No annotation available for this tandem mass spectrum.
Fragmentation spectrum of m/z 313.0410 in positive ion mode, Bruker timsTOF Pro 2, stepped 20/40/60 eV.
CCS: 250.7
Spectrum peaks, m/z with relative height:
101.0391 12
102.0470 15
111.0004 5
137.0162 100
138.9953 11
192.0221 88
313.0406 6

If [M+H]+ is correct, the neutral compound is 313.0410 - 1.0073 = 312.0337 Da.
Formula: C13H13ClN2O3S, +0.6 ppm, RDBE 8 (one of 89 candidates at 10 ppm).
The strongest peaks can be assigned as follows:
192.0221 C10H7ClNO+, loss of C3H7NO2S
138.9953 C5H3N2OS+, loss of C8H11ClO2
111.0004 C6H4Cl+, loss of C7H10N2O3S
Fragments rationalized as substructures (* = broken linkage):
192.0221 *Cc1ncc(-c2ccc(Cl)cc2)o1
111.0004 *c1ccc(Cl)cc1
Identification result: 2-{[5-(4-chlorophenyl)-1,3-oxazol-2-yl]methyl}-1lambda6,2-thiazolidine-1,1-dione (C13H13ClN2O3S) with SMILES O=S1(=O)CCCN1Cc1ncc(-c2ccc(Cl)cc2)o1.
